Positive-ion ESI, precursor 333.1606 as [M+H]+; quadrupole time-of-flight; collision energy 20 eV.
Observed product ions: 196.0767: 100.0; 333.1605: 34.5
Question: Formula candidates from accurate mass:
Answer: C15H26Cl2N4 (-0.4 ppm), C12H22FN6O2P (+2.2 ppm), C21H20N2O2 (+2.5 ppm), C12H27Cl2FN4O (-3.8 ppm), C18H24ClF3 (+4.4 ppm); 53 CHNOPSFCl formulas within 10 ppm
Question: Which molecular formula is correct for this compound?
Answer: C21H20N2O2
Question: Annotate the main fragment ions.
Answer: 196.0767 C13H10NO+
Question: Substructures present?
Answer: amide; methoxy; benzene ring; pyridine
Question: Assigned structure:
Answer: COc1ccc(C)cc1NC(=O)c1cccc(-c2ccccn2)c1C
Question: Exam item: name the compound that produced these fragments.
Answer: N-(2-methoxy-5-methylphenyl)-2-methyl-3-(pyridin-2-yl)benzamide
